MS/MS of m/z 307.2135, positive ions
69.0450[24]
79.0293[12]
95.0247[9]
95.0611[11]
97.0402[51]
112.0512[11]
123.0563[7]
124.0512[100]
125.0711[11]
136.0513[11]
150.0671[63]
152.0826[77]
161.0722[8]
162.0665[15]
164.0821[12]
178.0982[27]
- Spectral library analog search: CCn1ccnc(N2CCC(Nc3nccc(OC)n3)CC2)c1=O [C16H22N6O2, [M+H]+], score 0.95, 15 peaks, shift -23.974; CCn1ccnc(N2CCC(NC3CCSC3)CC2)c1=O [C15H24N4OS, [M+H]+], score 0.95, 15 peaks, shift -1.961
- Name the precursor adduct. [M+H]+
- MONOISOTOPIC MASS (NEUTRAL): 306.2056
- Empirical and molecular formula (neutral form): C16H26N4O2
- Annotated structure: N1(c2nccn(CC)c2=O)CCC(NC2CCCOC2)CC1
- Compound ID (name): 1-ethyl-3-{4-[(oxan-3-yl)amino]piperidin-1-yl}-1,2-dihydropyrazin-2-one
- Instrument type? Bruker timsTOF Pro 2
- Energy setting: 60 eV
- CCS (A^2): 171.1
